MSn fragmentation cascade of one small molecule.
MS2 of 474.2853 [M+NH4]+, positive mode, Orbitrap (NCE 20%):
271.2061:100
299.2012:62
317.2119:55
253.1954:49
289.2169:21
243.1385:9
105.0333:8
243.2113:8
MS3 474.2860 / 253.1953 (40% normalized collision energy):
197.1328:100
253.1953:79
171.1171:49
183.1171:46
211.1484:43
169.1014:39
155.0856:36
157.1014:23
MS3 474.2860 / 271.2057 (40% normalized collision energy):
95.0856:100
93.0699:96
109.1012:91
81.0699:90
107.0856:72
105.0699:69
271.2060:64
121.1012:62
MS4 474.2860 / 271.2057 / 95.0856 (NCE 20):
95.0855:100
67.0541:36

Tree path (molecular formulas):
C27H40NO6+, minus C8H15NO6 gives C19H25+
C27H40NO6+, minus C8H13NO5 gives C19H27O+, minus C12H16O gives C7H11+
Formula: C27H36O6
Class: Diterpenoids
Np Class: Terpenoids > Diterpenoids
Smiles: C=C1C(O)C(OC(=O)c2ccccc2)C2C(C)(C(=O)O)CCCC2(C)C1CCC(C)=CCO
Reported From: Scoparia dulcis
